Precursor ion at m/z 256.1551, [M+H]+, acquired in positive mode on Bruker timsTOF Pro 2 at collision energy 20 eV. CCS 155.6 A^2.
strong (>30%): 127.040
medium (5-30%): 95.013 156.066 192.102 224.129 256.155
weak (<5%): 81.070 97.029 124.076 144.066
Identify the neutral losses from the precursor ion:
CH4O (methanol) to 224.129
Molecular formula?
C13H21NO4
Connectivity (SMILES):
COC(=O)C1(C(=O)N2CCC(C)C(OC)C2)CC1
